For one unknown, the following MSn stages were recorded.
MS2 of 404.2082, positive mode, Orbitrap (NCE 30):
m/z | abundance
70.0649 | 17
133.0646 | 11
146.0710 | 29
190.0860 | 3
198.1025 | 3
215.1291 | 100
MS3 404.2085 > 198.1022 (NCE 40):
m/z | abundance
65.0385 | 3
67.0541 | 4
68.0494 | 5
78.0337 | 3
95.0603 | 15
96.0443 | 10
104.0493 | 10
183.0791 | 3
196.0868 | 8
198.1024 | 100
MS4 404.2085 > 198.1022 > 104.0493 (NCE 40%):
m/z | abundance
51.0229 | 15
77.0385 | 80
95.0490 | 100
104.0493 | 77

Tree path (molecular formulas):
C23H26N5O2+ -(C11H14N2O2)-> C12H12N3+ -(C5H6N2)-> C7H6N+
{"adduct": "[M+H]+", "formula": "C23H25N5O2", "smiles": "c1(-c2ccccc2)n[nH]c(C2CCCN2C(=O)CNC(=O)c2cc(C)cc(C)c2)n1"}
